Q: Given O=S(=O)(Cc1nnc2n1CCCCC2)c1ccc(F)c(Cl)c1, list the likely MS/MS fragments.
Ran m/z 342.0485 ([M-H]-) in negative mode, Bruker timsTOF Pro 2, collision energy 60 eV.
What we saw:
244.0591:35 222.1030:65 210.1059:77 192.9534:90[C6H3ClFO2S-] 185.0534:26 148.0872:31[C8H10N3-] 144.9858:138 128.9910:999[C6H3ClF-] 111.0239:58 96.0559:148[C4H6N3-] 95.0491:288 89.0038:84 63.9626:88[O2S-]
CCS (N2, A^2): 174.5
